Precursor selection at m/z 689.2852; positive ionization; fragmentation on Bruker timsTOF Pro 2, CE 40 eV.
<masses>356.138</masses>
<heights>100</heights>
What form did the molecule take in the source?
[2M+Na]+
Composition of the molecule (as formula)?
C20H19N3O2
Give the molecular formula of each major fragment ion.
356.138 C20H19N3NaO2+
